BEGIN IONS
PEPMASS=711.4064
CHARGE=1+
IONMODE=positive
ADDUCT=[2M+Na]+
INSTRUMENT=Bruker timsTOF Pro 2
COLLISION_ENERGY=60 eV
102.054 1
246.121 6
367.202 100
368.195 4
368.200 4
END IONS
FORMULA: C20H28N2O3
SMILES: CC1CN(C2CCN(C(=O)c3ccccc3OC3CC3)CC2)CCO1
